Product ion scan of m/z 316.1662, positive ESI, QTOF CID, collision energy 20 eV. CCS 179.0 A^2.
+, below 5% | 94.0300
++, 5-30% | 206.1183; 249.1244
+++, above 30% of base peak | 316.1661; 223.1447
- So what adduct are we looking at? [M+H]+
- Identify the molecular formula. C17H21N3O3
- Putative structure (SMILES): c1(N2CCC(NC(=O)c3ccc[nH]3)C2)cc(OC)cc(OC)c1
